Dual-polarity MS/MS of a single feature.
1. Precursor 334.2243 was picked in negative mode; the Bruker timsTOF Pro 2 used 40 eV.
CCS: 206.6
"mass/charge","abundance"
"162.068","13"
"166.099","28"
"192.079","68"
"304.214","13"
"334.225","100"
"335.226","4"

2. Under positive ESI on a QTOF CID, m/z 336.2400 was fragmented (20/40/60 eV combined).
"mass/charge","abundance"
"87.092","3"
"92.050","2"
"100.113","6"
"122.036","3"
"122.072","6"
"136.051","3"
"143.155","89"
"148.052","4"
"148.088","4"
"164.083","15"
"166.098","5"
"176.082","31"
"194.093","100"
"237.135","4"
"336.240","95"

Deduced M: 335.2316 from 334.2243 as [M-H]-; 335.2327 from 336.2400 as [M+H]+.
formula: C17H29N5O2
fragments: from the [M+H]+ precursor, 194.093 C9H12N3O2+; 176.082 C9H10N3O+; 164.083 C8H10N3O+; 143.155 C8H19N2+; 122.072 C6H8N3+
smiles: C(C)(C)C1CN(C)CCN1C(=O)Cc1nnc(C2CCOCC2)[nH]1
